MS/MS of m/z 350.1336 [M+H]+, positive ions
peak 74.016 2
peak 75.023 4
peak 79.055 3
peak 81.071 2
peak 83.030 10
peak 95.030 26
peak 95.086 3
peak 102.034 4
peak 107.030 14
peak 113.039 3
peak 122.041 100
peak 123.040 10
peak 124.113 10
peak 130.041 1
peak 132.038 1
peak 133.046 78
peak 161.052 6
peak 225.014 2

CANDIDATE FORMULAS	C17H20FN3O2S (+0.9 ppm), C11H23Cl2F2N5O (+4.4 ppm), C19H18F3NO2 (-7.6 ppm); 73 CHNOPSFCl formulas within 10 ppm
FORMULA	C17H20FN3O2S
FRAGMENTS	161.052 C9H6FN2+; 124.113 C8H14N+; 95.030 C6H4F+; 75.023 C6H3+
SMILES	C1CCCC12CCN(S(=O)(=O)c1cnn(-c3ccccc3F)c1)C2
NAME	2-{[1-(2-fluorophenyl)-1H-pyrazol-4-yl]sulfonyl}-2-azaspiro[4.4]nonane
INSTRUMENT	Bruker timsTOF Pro 2
COLLISION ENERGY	60 eV
CCS	180.9
